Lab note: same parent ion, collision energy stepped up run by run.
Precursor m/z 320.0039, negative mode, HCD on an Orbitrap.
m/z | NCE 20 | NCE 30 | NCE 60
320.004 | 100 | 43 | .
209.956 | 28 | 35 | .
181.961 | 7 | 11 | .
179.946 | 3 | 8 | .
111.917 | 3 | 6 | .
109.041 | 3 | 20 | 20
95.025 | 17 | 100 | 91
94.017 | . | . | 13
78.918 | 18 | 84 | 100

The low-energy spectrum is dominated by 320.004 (C13H11BrN3O2-), the high-energy spectrum by 78.918 (Br-).
{"adduct": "[M-H]-", "fragments": "209.956 C8H5BrNO-; 181.961 C7H5BrN-; 109.041 C5H5N2O-; 95.025 C4H3N2O-; 94.017 C4H2N2O-; 78.918 Br-", "formula": "C13H12BrN3O2", "smiles": "COc1ncc(C(=O)NCc2cccc(Br)c2)cn1", "name": "N-[(3-BROMOPHENYL)METHYL]-2-METHOXYPYRIMIDINE-5-CARBOXAMIDE"}
